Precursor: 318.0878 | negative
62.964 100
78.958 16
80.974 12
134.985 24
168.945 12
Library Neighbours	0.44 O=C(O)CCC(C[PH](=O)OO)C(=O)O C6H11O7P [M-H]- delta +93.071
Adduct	[M-H]-
Formula	C9H23NO7P2
Fragments	80.974 H2O3P-; 78.958 O3P-; 62.964 O2P-
Rdbe	0
Smiles	CCCCCN(C)CCC(O)(P(=O)(O)O)P(=O)(O)O
Name	Ibandronic Acid
Instrument	Orbitrap ID-X
Collision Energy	NCE 60
